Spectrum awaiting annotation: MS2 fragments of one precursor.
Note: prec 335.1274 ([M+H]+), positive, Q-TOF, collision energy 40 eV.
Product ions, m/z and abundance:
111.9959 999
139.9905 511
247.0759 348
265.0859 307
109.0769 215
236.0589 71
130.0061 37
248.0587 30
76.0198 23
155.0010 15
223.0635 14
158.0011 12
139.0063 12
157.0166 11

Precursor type [M+H]+; M(neutral) = 335.1274 - 1.0073 = 334.1201 Da.
Accurate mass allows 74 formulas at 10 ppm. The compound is C16H19ClN4O2 (+1.4 ppm, 9 rings plus double bonds).
Fragment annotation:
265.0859 C12H14ClN4O+, loss of C4H6O
247.0759 C12H12ClN4+, loss of C4H8O2
139.9905 C6H3ClNO+, loss of C10H17N3O
111.9959 C5H3ClN+, loss of C11H17N3O2
109.0769 C6H9N2+, loss of C10H11ClN2O2
Pretty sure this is 5-chloro-2-{3-[5-(propan-2-yl)-1,2,4-oxadiazol-3-yl]piperidine-1-carbonyl}pyridine, C16H19ClN4O2, SMILES C1CC(c2noc(C(C)C)n2)CN(C(=O)c2ccc(Cl)cn2)C1.
